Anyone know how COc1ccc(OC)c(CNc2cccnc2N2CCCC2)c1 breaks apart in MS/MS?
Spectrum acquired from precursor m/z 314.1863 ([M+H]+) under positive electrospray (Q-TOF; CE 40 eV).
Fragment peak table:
Product m/z: 77.0388,91.0547,106.0418,108.0572,120.0558,121.0653,123.0810,151.0761,162.1028,170.0391
Height: 9,23,3,3,5,100,13,38,5,2
label: C6H5+,C7H7+,C5H4N3+,C5H6N3+,C6H6N3+,C8H9O+,C8H11O+,C9H11O2+,C9H12N3+,-
